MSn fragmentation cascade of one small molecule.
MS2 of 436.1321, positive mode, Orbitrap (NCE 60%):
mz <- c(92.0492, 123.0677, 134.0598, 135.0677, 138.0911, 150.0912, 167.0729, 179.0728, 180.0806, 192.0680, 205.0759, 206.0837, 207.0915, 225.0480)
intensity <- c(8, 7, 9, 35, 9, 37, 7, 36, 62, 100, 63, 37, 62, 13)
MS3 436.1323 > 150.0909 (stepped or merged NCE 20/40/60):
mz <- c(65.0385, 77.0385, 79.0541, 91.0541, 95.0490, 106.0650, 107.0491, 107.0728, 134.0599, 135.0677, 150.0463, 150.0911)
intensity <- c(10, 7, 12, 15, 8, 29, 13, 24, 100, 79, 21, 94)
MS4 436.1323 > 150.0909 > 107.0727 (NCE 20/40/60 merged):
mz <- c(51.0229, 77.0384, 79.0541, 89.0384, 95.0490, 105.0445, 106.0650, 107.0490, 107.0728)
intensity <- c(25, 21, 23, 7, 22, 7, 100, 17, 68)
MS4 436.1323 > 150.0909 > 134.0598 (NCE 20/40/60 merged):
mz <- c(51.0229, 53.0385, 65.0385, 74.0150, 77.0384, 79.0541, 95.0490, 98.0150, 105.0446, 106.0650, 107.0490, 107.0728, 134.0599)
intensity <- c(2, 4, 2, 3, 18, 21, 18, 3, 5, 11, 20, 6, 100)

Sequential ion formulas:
C23H22N3O4S+ -(C14H10N2O3S)-> C9H12NO+ -(C2H3O)-> C7H9N+
C23H22N3O4S+ -(C14H10N2O3S)-> C9H12NO+ -(CH4)-> C8H8NO+
ADDUCT	[M+H]+
FORMULA	C23H21N3O4S
SMILES	COc1ccc(C)cc1NC(=O)CN1N=C(c2ccccc2)c2ccccc2S1(=O)=O
